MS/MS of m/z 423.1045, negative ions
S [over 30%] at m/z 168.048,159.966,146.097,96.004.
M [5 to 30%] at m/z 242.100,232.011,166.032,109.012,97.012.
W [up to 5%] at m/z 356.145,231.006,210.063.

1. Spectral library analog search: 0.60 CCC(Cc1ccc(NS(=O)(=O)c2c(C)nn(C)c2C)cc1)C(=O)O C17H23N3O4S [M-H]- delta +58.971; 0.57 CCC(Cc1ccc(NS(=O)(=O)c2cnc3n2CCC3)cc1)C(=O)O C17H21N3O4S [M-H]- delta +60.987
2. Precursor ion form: [M+HCOO]-
3. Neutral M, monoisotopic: 378.1072
4. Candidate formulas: C16H24FO5PS (-0.8 ppm), C18H22N2O3S2 (-2.3 ppm), C21H16ClFN4 (+4.1 ppm); 150 CHNOPSFCl formulas within 10 ppm
5. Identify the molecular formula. C18H22N2O3S2
6. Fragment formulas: 168.048 C8H10NOS-; 159.966 C5H4O2S2-; 146.097 C10H12N-; 97.012 C5H5S-; 96.004 C5H4S-
7. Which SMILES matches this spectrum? CCc1cccc2c1N(S(=O)(=O)c1ccc(CCNC(C)=O)s1)CC2
8. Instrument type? Bruker timsTOF Pro 2
9. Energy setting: 40 eV
10. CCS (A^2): 191.4
